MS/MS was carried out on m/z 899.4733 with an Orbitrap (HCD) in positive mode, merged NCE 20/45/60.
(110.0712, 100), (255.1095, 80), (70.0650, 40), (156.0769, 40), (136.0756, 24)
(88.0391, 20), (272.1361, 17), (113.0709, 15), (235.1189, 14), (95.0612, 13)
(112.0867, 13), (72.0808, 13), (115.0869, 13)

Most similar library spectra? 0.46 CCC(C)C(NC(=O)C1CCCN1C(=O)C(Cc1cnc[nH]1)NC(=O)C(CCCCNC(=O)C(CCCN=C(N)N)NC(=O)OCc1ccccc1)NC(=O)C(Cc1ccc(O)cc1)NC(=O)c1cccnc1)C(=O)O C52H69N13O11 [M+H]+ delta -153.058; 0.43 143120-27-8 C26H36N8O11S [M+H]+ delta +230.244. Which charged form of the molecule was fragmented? [M+H]+. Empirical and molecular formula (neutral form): C41H62N12O11. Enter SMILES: CCC(C)C(NC(=O)C(Cc1ccc(O)cc1)NC(=O)C(NC(=O)C(CCCN=C(N)N)NC(=O)C(N)CC(=O)O)C(C)C)C(=O)NC(Cc1cnc[nH]1)C(=O)N1CCCC1C(=O)O. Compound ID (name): Angiotensin (1-7).
